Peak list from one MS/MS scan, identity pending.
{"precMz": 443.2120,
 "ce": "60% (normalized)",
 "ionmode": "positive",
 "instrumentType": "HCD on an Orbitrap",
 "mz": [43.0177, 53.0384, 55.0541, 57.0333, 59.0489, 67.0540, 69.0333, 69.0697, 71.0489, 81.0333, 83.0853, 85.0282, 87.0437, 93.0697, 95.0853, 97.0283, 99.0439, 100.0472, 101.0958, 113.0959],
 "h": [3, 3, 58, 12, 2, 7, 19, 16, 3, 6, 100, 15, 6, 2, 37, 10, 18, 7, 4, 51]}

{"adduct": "[M+H]+", "precursor_ion": "C18H35O12+", "formula": "C18H34O12", "rdbe": "2", "smiles": "CC(C)C(O)(CO)CCOC1OC(COC2OCC(O)(CO)C2O)C(O)C(O)C1O"}
